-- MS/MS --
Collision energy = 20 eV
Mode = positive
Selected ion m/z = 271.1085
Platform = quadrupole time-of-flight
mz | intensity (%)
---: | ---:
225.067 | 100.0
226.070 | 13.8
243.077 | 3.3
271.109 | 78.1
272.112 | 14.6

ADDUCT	[M+H]+
FORMULA	C15H14N2O3
FRAGMENTS	243.077 C13H11N2O3+, 225.067 C13H9N2O2+
NEUTRAL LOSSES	C2H4 (ethylene) to 243.077; C2H6O (ethanol) to 225.067
SMILES	c1cc(C(=O)Nc2ccccc2C(=O)OCC)ccn1
